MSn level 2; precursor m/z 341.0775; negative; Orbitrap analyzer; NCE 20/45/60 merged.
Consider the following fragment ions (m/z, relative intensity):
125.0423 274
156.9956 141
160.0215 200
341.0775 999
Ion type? [M-H]-. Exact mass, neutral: 342.0861. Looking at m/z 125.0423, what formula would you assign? C7H9S-. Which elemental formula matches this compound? C18H18N2OS2. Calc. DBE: 11. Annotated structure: Cc1ccsc1CCC(=O)NCc1ccnc(-c2ccsc2)c1.
